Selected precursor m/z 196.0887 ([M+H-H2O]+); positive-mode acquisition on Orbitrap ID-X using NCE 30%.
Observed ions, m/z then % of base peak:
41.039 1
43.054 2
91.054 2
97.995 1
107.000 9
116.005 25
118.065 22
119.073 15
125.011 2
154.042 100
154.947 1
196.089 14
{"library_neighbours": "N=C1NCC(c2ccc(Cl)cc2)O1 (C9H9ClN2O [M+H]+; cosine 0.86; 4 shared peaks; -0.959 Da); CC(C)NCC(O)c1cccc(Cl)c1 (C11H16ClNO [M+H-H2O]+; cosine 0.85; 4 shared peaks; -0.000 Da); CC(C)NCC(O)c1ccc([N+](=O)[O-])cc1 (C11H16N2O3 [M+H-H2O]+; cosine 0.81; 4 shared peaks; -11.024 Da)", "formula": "C11H16ClNO", "fragments": "154.042 C8H9ClN+; 119.073 C8H9N+; 118.065 C8H8N+", "smiles": "CC(C)NCC(O)c1ccccc1Cl", "name": "Clorprenaline"}
